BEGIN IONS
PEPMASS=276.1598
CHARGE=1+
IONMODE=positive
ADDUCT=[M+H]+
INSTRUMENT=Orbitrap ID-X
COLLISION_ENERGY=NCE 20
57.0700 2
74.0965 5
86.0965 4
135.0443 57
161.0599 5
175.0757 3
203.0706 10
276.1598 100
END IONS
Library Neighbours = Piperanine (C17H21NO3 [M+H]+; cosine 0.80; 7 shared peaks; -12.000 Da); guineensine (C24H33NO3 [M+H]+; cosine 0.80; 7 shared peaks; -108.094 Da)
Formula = C16H21NO3
Class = Benzodioxoles
Smiles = CC(C)CNC(=O)CCC=Cc1ccc2c(c1)OCO2
